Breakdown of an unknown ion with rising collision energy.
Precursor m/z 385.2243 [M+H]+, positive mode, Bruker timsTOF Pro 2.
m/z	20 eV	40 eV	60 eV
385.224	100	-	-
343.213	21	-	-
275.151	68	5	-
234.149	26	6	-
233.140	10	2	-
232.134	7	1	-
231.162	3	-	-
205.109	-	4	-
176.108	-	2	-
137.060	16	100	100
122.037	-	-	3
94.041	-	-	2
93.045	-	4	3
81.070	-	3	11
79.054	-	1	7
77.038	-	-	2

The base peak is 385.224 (C21H29N4O3+) when the collision energy is low and 137.060 (C8H9O2+) when it is high.
Determine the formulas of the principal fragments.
343.213 C19H27N4O2+; 275.151 C14H19N4O2+; 234.149 C14H20NO2+; 137.060 C8H9O2+; 81.070 C6H9+
Neutral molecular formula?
C21H28N4O3
Which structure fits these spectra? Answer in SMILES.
CCc1oc(C(=O)N2CCCC(N(Cc3cncnc3)C(C)=O)CC2)cc1C
